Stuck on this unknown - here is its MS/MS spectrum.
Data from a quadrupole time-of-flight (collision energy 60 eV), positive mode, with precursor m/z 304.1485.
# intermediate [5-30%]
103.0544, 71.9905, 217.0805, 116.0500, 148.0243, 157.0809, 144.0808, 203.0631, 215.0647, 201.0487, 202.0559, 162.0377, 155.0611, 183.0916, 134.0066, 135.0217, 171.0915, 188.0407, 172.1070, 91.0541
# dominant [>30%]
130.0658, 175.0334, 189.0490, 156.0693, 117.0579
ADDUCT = [M+H]+
NEUTRAL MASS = 303.1405
PRECURSOR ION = C16H22N3OS+
FRAGMENTS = 217.0805 C12H13N2S+, 215.0647 C12H11N2S+, 203.0631 C11H11N2S+, 201.0487 C11H9N2S+, 189.0490 C10H9N2S+, 175.0334 C9H7N2S+, 103.0544 C8H7+, 71.9905 C2H2NS+
FORMULA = C16H21N3OS
RDBE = 8
GROUPS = amide, thioether, benzene ring, imidazole
SMILES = CCNC(=O)CSc1nccn1-c1ccc(C(C)C)cc1
